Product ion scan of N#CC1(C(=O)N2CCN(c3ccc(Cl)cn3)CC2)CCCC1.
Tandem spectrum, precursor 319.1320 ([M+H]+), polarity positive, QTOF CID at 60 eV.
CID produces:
abundant, >30%: 155.0378 [C7H8ClN2+]	111.9953 [C5H3ClN+]	129.0220 [C5H6ClN2+]	153.0221 [C7H6ClN2+]. less abundant, 5-30%: 141.0220 [C6H6ClN2+]	119.0608 [C7H7N2+]	128.0267	94.0657 [C6H8N+]	67.0547 [C5H7+]	114.0111 [C5H5ClN+]	167.0372 [C8H8ClN2+]	76.0186 [C5H2N+]	123.0556 [C6H7N2O+]	128.0143	138.0113 [C7H5ClN+]	181.0531 [C9H10ClN2+]	182.0482 [C8H9ClN3+]	138.0917 [C8H12NO+]	179.0377 [C9H8ClN2+]	166.0295.
